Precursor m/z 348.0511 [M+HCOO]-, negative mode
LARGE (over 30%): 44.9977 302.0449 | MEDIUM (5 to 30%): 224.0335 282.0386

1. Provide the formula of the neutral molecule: C10H11ClFN5O3
2. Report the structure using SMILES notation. c1nc2c(N)nc(Cl)nc2n1C1OC(CO)C(O)C1F
3. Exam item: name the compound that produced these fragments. Clofarabine
4. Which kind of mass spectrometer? Orbitrap ID-X
5. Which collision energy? NCE 20%
